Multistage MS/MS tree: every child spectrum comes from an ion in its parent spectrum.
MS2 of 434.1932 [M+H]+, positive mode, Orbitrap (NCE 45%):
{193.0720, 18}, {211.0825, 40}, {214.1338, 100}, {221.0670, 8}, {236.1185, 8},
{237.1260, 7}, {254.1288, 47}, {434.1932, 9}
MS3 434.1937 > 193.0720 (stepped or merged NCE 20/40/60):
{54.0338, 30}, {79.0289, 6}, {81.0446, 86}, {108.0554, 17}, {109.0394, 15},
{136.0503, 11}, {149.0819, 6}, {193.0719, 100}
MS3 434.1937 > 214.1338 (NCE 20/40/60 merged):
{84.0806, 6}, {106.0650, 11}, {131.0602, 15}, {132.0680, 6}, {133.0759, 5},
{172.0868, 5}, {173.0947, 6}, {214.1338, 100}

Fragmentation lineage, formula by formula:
C22H24N7O3+ -(C14H15N3O)-> C8H9N4O2+
C22H24N7O3+ -(C9H8N4O3)-> C13H16N3+
FORMULA	C22H23N7O3
SMILES	Cn1c(=O)c2c(ncn2CC(=O)Nc2ccccc2-c2cn3c(n2)CCCC3)n(C)c1=O
